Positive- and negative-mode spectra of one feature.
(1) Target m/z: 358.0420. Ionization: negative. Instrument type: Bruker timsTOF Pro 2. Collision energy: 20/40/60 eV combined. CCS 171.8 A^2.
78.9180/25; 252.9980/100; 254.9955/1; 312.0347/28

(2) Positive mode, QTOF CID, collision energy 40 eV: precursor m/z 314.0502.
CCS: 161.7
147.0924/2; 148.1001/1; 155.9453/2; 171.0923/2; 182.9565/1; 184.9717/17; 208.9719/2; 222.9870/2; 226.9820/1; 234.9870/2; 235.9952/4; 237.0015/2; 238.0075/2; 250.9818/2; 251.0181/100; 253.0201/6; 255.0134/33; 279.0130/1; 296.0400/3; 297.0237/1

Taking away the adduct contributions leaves 313.0438 from 358.0420 as [M+HCOO]-, 313.0429 from 314.0502 as [M+H]+.
Q: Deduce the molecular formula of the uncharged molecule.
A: C12H16BrN3O2
Q: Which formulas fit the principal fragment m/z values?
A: from the [M+H]+ precursor, 296.0400 C12H15BrN3O+, 255.0134 C10H12BrN2O+, 251.0181 C11H12BrN2+, 235.9952 C10H9BrN2+, 184.9717 C6H6BrN2+
Q: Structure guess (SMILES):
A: NC(=O)CC1(O)CCCN(c2cncc(Br)c2)C1
